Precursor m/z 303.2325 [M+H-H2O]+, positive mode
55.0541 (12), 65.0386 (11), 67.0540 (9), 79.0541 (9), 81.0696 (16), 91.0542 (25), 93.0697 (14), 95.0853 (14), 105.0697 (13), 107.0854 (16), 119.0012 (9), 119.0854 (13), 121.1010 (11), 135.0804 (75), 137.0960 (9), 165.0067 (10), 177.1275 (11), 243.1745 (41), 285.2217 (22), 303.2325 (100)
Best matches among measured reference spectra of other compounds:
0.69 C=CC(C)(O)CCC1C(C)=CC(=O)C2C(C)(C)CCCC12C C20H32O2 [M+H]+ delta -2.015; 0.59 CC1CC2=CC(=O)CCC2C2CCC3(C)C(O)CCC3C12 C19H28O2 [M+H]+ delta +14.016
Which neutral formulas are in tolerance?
C17H33FO4 (-1.6 ppm), C20H32O3 (+2.0 ppm), C18H34F2S (+2.7 ppm), C15H33ClN4O (+4.7 ppm); 5 CHNOPSFCl formulas within 5 ppm
Proposed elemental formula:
C20H32O3
Main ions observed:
285.2217 C20H29O+, 243.1745 C17H23O+, 135.0804 C9H11O+, 107.0854 C8H11+, 91.0542 C7H7+
Identify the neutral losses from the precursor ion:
H2O (water) to 285.2217
SMILES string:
CC1=CC(=O)CC2C1(C)CCC(C)C2(C)CCC(C)CC(=O)O
Q: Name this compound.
DITERPENE DERIV 329
Family-level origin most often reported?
Asteraceae
MS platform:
Orbitrap ID-X, MSn scans merged into one pseudo-MS2
Which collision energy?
stepped or merged NCE 20/30/40/60
